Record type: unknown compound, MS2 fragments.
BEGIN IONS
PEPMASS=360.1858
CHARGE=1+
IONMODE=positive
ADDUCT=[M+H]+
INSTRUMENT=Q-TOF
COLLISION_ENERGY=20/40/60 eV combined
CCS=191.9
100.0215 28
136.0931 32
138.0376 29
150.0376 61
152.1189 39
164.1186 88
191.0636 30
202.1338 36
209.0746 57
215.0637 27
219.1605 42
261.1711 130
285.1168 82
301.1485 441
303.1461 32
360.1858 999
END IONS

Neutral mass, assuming [M+H]+: 360.1858 - 1.0073 = 359.1785 Da.
Exam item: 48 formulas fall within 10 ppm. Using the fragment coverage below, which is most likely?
C18H25N5OS +1.5 ppm, 95%
C15H26FN5O2S -1.7 ppm, 85%
C15H23F2N5O3 +4.5 ppm, 87%
C17H29NO5S +5.2 ppm, 74%
Top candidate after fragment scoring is C18H25N5OS at +1.5 ppm with RDBE 9.
Breaking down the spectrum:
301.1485 C16H21N4S+, loss of C2H5NO
285.1168 C15H17N4S+, loss of C3H9NO
261.1711 C14H21N4O+, loss of C4H5NS
164.1186 C9H14N3+, loss of C9H12N2OS
150.0376 C8H8NS+, loss of C10H18N4O
Annotation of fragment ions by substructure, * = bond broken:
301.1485 *C1(c2nc(C)cs2)CCN(c2cc(C)nc(C(C)C)n2)C1
261.1711 *C1(NC(C)=O)CCN(c2cc(C)nc(C(C)C)n2)C1
ID: CC(=O)NC1(c2nc(C)cs2)CCN(c2cc(C)nc(C(C)C)n2)C1  FORMULA: C18H25N5OS
